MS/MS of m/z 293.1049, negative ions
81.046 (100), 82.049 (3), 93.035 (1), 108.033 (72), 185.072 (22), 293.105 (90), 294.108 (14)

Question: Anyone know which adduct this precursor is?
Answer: [M-H]-
Question: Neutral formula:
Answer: C16H14N4O2
Question: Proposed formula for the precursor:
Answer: C16H13N4O2-
Question: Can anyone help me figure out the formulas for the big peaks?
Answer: 185.072 C11H9N2O-, 108.033 C5H4N2O-, 81.046 C4H5N2-
Question: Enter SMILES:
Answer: Cc1[nH]ncc1C(=O)Nc1ccc(Oc2ccccc2)nc1
Question: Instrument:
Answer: Bruker timsTOF Pro 2
Question: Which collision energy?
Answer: 20/40/60 eV combined
Question: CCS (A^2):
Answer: 179.1
